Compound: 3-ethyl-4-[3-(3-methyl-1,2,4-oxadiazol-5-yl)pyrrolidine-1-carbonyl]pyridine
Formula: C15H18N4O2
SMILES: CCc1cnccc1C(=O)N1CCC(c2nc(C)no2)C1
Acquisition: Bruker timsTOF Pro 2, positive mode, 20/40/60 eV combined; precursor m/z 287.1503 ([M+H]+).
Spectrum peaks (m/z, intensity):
287.1511	100 = C15H19N4O2+
134.0608	44 = C8H8NO+
106.0660	27 = C7H8N+
108.0815	7 = C7H10N+
93.0584	7 = C6H7N+
78.0354	3 = C5H4N+
246.1243	3
203.1192	3 = C12H15N2O+
CCS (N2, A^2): 170.7
